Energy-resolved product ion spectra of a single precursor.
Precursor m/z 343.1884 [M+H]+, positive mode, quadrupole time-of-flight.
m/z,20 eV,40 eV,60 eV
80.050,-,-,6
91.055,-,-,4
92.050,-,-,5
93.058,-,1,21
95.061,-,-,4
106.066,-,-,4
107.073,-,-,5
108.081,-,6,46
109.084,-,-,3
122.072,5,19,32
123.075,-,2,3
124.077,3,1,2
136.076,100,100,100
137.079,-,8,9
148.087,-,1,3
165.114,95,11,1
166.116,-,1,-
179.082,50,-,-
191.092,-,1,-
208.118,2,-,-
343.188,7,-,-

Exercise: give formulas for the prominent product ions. 179.082 C9H11N2O2+; 165.114 C8H13N4+; 136.076 C8H10NO+; 122.072 C6H8N3+; 108.081 C7H10N+; 93.058 C6H7N+
Formula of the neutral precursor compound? C17H22N6O2
2D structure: Cc1cc(C)c(CNC(=O)N2CCN(c3ncccn3)CC2)c(=O)[nH]1
Which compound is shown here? N-[(4,6-dimethyl-2-oxo-1,2-dihydropyridin-3-yl)methyl]-4-(pyrimidin-2-yl)piperazine-1-carboxamide
